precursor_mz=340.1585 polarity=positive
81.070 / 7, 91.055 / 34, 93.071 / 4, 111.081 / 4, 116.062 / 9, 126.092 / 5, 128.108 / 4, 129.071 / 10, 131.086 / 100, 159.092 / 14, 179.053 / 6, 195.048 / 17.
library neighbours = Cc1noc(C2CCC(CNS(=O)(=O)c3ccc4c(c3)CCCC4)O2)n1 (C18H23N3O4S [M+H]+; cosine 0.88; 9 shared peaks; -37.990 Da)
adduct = [M+H]+
candidate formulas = C15H19F2N5O2 (+1.6 ppm), C17H25NO4S (+2.3 ppm), C12H23ClF5N3 (+3.4 ppm), C14H29NO4S2 (-7.6 ppm); 42 CHNOPSFCl formulas within 10 ppm
formula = C17H25NO4S
diagnostic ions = 91.055 = benzyl/tropylium
smiles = C(O)CC1(CNS(=O)(=O)c2ccc3c(c2)CCCC3)CCOC1
instrument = Bruker timsTOF Pro 2
collision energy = 40 eV
ccs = 180.3
